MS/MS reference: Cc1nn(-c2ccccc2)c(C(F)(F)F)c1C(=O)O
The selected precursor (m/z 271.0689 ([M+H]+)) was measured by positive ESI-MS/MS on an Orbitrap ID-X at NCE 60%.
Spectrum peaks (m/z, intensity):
Big peaks [over 30%]:
77.038 [C6H5+], 95.049
Mid-size peaks [5 to 30%]:
51.023, 53.038, 79.017, 105.044, 117.057, 133.045, 140.049 [C10H6N+], 155.025 [C6H4FN2O2+], 155.060 [C10H7N2+], 157.076 [C10H9N2+], 160.056, 166.046, 167.041, 177.027 [C6H4F3N2O+], 187.067 [C11H8FN2+]
